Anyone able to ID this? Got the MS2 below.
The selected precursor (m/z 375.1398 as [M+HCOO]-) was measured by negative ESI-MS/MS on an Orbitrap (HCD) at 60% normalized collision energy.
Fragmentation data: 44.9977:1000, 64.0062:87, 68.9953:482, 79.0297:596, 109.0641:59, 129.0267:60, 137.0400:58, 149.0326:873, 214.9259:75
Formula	C13H17F3N6O
Smiles	CCc1nn(C)cc1NC(=O)NCc1cc(C(F)(F)F)nn1C
